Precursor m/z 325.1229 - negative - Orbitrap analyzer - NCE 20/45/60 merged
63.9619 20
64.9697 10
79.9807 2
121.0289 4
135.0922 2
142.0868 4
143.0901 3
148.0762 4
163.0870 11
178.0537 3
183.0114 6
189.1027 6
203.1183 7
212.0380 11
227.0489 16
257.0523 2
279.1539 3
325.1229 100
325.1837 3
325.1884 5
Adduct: [M-H]-
Neutral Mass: 326.1300
Candidate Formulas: C15H22N2O4S (+0.5 ppm), C18H19ClN4 (+1.1 ppm), C15H20ClFN4O (-2.4 ppm), C12H20F2N2O6 (+3.8 ppm); 27 CHNOPSFCl formulas within 5 ppm
Formula: C15H22N2O4S
Precursor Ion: C15H21N2O4S-
Fragments: 227.0489 C9H11N2O3S-; 212.0380 C9H10NO3S-; 183.0114 C8H7O3S-; 178.0537 C6H12NO3S-; 148.0762 C9H10NO-; 64.9697 HO2S-; 63.9619 O2S-
Smiles: CN(C)C(=O)c1cccc(S(=O)(=O)NC2CCCOCC2)c1
